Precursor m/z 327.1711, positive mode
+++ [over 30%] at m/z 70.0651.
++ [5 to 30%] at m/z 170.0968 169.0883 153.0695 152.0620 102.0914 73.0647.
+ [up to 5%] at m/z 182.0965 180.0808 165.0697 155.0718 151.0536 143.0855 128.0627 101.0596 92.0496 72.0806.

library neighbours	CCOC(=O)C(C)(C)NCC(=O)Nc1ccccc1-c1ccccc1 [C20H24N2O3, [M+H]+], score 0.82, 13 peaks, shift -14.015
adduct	[M+H]+
candidate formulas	C14H25F3N2OS (-0.4 ppm), C10H24FN6O3P (+2.1 ppm), C19H22N2O3 (+2.4 ppm), C14H28FO5P (-6.2 ppm), C12H27N2O6P (+9.7 ppm); 40 CHNOPSFCl formulas within 10 ppm
formula	C19H22N2O3
smiles	COC(=O)C(C)(C)NCC(=O)Nc1ccccc1-c1ccccc1
instrument	Bruker timsTOF Pro 2
collision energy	60 eV
ccs	175.4
